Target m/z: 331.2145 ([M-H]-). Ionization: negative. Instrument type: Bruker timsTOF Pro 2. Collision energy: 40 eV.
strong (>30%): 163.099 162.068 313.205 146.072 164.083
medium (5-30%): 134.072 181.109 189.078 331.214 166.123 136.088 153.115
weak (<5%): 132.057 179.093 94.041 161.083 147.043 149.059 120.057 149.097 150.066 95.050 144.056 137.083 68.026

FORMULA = C18H28N4O2
FRAGMENTS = 313.205 C18H25N4O-; 189.078 C9H9N4O-; 181.109 C8H13N4O-; 164.083 C8H10N3O-; 163.099 C8H11N4-; 162.068 C8H8N3O-; 146.072 C8H8N3-; 134.072 C7H8N3-
GROUPS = amide, alcohol
SMILES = C(=O)(C=C1CCC(C)(C)CC1)NCC1CC(c2nnc[nH]2)CC1O
